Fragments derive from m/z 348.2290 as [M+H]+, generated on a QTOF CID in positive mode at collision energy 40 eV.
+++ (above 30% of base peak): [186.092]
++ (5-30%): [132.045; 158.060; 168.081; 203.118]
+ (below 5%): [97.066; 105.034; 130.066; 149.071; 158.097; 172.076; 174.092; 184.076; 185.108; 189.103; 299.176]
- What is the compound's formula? C19H29N3O3
- Output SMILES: COC1(CNC2CCCN(c3ccccc3C(N)=O)C2)CCOCC1
- What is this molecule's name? 2-(3-{[(4-methoxyoxan-4-yl)methyl]amino}piperidin-1-yl)benzamide
